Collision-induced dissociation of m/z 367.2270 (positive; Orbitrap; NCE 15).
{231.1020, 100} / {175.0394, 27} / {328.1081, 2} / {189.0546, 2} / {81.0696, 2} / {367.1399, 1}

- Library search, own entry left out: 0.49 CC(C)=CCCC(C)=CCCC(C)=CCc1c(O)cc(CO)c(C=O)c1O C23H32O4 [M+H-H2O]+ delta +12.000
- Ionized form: [M+H]+
- So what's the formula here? C24H30O3
- Precursor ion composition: C24H31O3+
- Chemical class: Lipids and lipid-like molecules > Prenol lipids > Terpene lactones
- Biosynthetic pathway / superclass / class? Shikimates and Phenylpropanoids > Coumarins
- What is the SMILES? CC(C)=CCCC(C)=CCOc1ccc2ccc(=O)oc2c1CC=C(C)C
- So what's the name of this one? O-geranylosthenol
- Which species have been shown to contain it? Casimiroa greggii
